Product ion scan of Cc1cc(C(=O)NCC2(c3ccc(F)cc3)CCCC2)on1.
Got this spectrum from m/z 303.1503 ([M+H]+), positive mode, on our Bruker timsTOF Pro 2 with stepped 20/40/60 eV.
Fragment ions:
81.0703:4[C6H9+] 82.0292:12[C4H4NO+] 83.0298:6 109.0456:100[C7H6F+] 110.0244:2[C5H4NO2+] 127.0510:33[C5H7N2O2+] 135.0613:4[C9H8F+] 139.0508:2[C6H7N2O2+] 177.1080:10[C12H14F+] 207.1137:3[C11H15N2O2+] 303.1512:8[C17H20FN2O2+]
